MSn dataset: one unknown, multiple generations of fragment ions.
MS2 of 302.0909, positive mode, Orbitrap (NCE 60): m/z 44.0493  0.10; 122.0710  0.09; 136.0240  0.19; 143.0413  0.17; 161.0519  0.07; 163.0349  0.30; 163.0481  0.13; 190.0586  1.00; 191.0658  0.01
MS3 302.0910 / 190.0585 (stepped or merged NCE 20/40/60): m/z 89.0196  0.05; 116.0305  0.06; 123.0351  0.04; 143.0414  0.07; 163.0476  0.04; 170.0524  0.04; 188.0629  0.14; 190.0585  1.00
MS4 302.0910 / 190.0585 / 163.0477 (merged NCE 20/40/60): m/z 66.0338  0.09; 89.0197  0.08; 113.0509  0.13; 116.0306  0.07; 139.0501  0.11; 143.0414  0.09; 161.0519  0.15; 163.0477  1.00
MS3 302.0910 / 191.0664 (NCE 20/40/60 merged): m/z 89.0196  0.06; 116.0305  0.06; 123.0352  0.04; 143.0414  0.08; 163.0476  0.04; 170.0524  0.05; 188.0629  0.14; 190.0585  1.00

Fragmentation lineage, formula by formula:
C13H12F4N3O+, minus C6H5FO gives C7H7F3N3+, minus CHN gives C6H6F3N2+
1. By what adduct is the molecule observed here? [M+H]+
2. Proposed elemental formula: C13H11F4N3O
3. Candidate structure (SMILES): C(CNc1cc(C(F)(F)F)ncn1)Oc1ccc(F)cc1
4. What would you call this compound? N-[2-(4-fluorophenoxy)ethyl]-6-(trifluoromethyl)pyrimidin-4-amine
